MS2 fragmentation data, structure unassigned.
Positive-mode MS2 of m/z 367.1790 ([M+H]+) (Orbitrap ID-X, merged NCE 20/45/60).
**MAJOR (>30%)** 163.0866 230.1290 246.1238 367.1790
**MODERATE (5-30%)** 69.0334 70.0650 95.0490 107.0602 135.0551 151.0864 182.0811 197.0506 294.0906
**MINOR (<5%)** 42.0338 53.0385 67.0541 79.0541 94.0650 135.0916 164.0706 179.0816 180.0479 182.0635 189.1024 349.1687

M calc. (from [M+H]+): 367.1790 - 1.0073 = 366.1717 Da
5 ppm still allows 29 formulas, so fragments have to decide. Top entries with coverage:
C11H27N8O2PS +0.5 ppm, 85%
C10H23FN10O2S +1.9 ppm, 85%
C17H26N4O3S -2.3 ppm, 100%
Most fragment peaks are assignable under C17H26N4O3S, so it is kept (-2.3 ppm, RDBE 7).
Fragment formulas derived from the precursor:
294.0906 C13H16N3O3S+, loss of C4H11N
230.1290 C13H16N3O+, loss of C4H11NO2S
197.0506 C9H11NO2S+, loss of C8H16N3O
70.0650 C4H8N+, loss of C13H19N3O3S
53.0385 C4H5+, loss of C13H22N4O3S
Structural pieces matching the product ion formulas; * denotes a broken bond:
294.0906 *S(=O)(=O)c1c(-c2nc(C3CC3)no2)c(C)n(CC)c1C
230.1290 *c1c(-c2nc(C3CC3)no2)c(C)n(CC)c1C
70.0650 *NCC(C)C
Which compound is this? 4-(3-CYCLOPROPYL-1,2,4-OXADIAZOL-5-YL)-1-ETHYL-2,5-DIMETHYL-N-(2-METHYLPROPYL)-1H-PYRROLE-3-SULFONAMIDE, C17H26N4O3S, SMILES CCn1c(C)c(-c2nc(C3CC3)no2)c(S(=O)(=O)NCC(C)C)c1C.
